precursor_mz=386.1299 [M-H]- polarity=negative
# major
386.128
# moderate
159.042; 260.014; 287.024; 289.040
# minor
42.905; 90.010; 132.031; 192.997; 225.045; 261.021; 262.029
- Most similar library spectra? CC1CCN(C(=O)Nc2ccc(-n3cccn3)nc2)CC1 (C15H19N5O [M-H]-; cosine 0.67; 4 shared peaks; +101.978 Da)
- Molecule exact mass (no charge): 387.1374
- Which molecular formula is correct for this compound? C18H19ClFN7
- Which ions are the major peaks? 289.040 C12H7ClFN6-; 287.024 C12H5ClFN6-; 159.042 C6H3N6-
- Connectivity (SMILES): CN1CCC(Nc2ncc3ncnc(Nc4ccc(F)c(Cl)c4)c3n2)CC1
- Chemical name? Falnidamol
- Instrument: Orbitrap ID-X, MSn scans merged into one pseudo-MS2
- Collision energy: merged NCE 20/40/60
